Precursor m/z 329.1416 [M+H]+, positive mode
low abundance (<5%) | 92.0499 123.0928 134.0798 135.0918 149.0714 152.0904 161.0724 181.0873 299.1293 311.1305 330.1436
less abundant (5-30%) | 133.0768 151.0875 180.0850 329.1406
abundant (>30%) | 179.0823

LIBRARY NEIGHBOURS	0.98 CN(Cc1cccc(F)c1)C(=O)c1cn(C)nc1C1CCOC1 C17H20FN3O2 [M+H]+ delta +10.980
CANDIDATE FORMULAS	C11H23Cl2FN6 (-0.6 ppm), C17H17FN4O2 (+2.3 ppm), C12H26ClN2O4P (+7.5 ppm), C10H22FN4O5P (+9.6 ppm), C19H20O5 (+9.9 ppm); 52 CHNOPSFCl formulas within 10 ppm
FORMULA	C17H17FN4O2
PRECURSOR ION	C17H18FN4O2+
FRAGMENTS	311.1305 C17H16FN4O+, 179.0823 C9H11N2O2+
SMILES	Cn1cc(C(=O)NCc2cc(C#N)ccc2F)c(C2CCOC2)n1
INSTRUMENT	Bruker timsTOF Pro 2
COLLISION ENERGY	20 eV
CCS	179.9
